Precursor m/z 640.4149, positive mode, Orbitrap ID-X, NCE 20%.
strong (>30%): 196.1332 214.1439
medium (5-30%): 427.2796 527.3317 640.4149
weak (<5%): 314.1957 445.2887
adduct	[M+H]+
neutral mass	639.4095
candidate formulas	C26H54FN9O8 (-0.5 ppm), C31H59F2N3O6S (-2.6 ppm), C33H57N3O9 (-2.9 ppm); 116 CHNOPSFCl formulas within 5 ppm
formula	C33H57N3O9
precursor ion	C33H58N3O9+
smiles	CC(C)C1OC(=O)C(C(C)C)N(C)C(=O)C(C(C)C)OC(=O)C(C(C)C)N(C)C(=O)C(C(C)C)OC(=O)C(C(C)C)N(C)C1=O
name	Enniatin B
